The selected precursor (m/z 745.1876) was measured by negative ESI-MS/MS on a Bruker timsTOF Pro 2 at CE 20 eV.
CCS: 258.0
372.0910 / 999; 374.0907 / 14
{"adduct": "[2M-H]-", "formula": "C19H19NO5S", "precursor_ion": "C38H37N2O10S2-", "fragments": "372.0910 C19H18NO5S-"}
